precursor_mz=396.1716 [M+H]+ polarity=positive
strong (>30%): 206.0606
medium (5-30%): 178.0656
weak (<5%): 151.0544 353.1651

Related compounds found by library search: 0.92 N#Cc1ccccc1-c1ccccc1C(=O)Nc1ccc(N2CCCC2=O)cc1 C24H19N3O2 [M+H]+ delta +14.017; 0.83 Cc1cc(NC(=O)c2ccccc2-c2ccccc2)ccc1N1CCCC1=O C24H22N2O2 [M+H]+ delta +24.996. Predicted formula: C25H21N3O2. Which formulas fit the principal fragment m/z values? 206.0606 C14H8NO+, 178.0656 C13H8N+. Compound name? 2'-cyano-N-[3-methyl-4-(2-oxopyrrolidin-1-yl)phenyl]-[1,1'-biphenyl]-2-carboxamide. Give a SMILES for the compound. Cc1cc(NC(=O)c2ccccc2-c2ccccc2C#N)ccc1N1CCCC1=O. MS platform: Bruker timsTOF Pro 2. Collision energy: 40 eV. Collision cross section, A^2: 187.6.
